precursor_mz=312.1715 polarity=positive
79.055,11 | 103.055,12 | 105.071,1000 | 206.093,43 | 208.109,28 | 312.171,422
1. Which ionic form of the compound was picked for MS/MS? [M+H]+
2. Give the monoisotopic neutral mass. 311.1634
3. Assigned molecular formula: C18H21N3O2
4. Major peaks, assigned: 206.093 C10H12N3O2+, 105.071 C8H9+
5. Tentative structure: Cc1ccccc1CN1CCN(C(=O)c2cc[nH]c(=O)c2)CC1
6. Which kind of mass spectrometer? Bruker timsTOF Pro 2
7. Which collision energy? 20 eV
8. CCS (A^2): 181.6
